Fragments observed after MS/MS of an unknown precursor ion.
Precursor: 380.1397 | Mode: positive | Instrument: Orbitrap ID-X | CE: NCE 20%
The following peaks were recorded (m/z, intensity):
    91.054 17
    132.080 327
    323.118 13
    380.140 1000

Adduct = [M+H]+
Formula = C24H17N3O2
Groups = lactam; benzene ring; pyrimidine
Smiles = CN1C(=O)c2ccccc2-n2c(nc3ccccc3c2=O)C1=Cc1ccccc1
Name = Benzomalvin B
Main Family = Trichocomaceae
